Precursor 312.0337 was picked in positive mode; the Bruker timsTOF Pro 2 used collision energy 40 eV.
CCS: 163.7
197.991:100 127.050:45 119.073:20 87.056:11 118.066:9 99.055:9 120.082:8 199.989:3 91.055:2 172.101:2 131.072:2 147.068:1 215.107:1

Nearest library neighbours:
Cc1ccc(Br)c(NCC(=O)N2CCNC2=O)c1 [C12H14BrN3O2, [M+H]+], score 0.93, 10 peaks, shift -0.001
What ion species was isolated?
[M+H]+
What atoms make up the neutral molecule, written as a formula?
C12H14BrN3O2
Proposed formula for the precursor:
C12H15BrN3O2+
RDBE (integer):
7
Please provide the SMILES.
Cc1cc(NCC(=O)N2CCNC2=O)ccc1Br
